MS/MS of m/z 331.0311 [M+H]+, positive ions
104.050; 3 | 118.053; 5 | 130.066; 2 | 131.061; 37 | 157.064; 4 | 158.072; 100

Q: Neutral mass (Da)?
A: 330.0229
Q: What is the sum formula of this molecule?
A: C13H11BrN6
Q: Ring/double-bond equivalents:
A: 11
Q: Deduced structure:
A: Brc1cncnc1NCc1cccnc1-n1cccn1
Q: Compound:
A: 5-bromo-N-{[2-(1H-pyrazol-1-yl)pyridin-3-yl]methyl}pyrimidin-4-amine
Q: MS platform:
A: Bruker timsTOF Pro 2
Q: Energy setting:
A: 40 eV
Q: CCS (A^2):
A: 164.8
